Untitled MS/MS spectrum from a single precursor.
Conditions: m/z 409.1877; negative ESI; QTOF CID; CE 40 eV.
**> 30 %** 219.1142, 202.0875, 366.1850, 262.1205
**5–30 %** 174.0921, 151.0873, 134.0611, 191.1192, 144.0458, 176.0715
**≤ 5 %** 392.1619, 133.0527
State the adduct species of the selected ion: [M-H]-. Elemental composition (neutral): C22H26N4O4. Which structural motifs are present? amide; lactam; urea; benzene ring. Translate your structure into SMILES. CCC1Oc2cc(C(C)NC(=O)NCc3ccc(CC(N)=O)cc3)ccc2NC1=O. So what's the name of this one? 2-{4-[({[1-(2-ethyl-3-oxo-3,4-dihydro-2H-1,4-benzoxazin-7-yl)ethyl]carbamoyl}amino)methyl]phenyl}acetamide.
